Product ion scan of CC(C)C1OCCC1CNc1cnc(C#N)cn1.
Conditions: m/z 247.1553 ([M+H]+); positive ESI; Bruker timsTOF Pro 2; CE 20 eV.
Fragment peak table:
TALL [above 30% of base peak]	109.102 [C8H13+]; 133.051 [C6H5N4+]; 247.156 [C13H19N4O+]
MEDIUM [5-30%]	67.055 [C5H7+]; 83.086 [C6H11+]; 121.052 [C5H5N4+]; 127.112 [C8H15O+]
SHORT [below 5%]	71.049 [C4H7O+]; 81.070 [C6H9+]; 229.145 [C13H17N4+]
CCS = 159.4
